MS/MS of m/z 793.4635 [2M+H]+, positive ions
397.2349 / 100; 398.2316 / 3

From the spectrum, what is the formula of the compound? C21H28N6O2. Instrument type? Bruker timsTOF Pro 2. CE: 20 eV. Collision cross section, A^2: 270.2.
